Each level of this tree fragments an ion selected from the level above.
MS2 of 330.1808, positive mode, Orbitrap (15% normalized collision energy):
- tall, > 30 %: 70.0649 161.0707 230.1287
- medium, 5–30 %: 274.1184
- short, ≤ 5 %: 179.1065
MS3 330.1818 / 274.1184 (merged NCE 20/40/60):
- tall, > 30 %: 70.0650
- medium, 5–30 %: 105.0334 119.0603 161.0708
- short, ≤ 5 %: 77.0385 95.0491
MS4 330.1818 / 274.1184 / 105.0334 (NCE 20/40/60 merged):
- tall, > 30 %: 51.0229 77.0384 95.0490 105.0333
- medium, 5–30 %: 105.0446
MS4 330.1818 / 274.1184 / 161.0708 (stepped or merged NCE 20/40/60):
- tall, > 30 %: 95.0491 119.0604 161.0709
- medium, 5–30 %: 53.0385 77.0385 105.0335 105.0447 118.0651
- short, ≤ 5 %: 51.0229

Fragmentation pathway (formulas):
C18H24N3O3+, minus C4H8 gives C14H16N3O3+, minus C5H7NO2 gives C9H9N2O+
Precursor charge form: [M+H]+
Proposed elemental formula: C18H23N3O3
Structure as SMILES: CC(C)(C)OC(=O)N1CCCC1Cc1nnc(-c2ccccc2)o1
